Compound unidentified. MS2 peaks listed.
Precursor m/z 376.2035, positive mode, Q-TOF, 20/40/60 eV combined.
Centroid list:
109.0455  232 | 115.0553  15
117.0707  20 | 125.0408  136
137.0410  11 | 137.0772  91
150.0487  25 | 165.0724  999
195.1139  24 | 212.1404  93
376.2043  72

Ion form [M+H]+; neutral M computed as 376.2035 - 1.0073 = 375.1962.
Accurate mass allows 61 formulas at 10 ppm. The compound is C20H26FN3O3 (+1.1 ppm, 9 rings plus double bonds).
Consistent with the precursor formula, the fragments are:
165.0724 C10H10FO+, loss of C10H17N3O2
137.0772 C9H10F+, loss of C11H17N3O3
125.0408 C7H6FO+, loss of C13H21N3O2
109.0455 C7H6F+, loss of C13H21N3O3; fluorobenzyl
Parts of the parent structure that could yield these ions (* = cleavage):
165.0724 *C1CCCOc2cc(F)ccc21
125.0408 *COc1cc(F)ccc1*
Result: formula C20H26FN3O3, SMILES CC(C)(C)c1noc(CCCC(=O)NC2CCCOc3cc(F)ccc32)n1
